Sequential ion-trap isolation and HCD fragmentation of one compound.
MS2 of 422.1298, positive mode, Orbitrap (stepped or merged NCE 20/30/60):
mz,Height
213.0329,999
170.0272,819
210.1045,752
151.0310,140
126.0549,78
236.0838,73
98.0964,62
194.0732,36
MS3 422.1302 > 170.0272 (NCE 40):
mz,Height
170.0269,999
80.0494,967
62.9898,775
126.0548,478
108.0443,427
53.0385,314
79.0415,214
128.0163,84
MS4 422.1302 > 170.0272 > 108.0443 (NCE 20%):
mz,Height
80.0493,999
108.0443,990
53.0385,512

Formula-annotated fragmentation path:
C20H25ClN3O3S+ -(C13H17ClN2O)-> C7H8NO2S+ -(CH2OS)-> C6H6NO+
adduct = [M+H]+
formula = C20H24ClN3O3S
smiles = CC1(c2ccc(Cl)cc2)CCN(C(=O)NCc2ncccc2S(C)(=O)=O)CC1
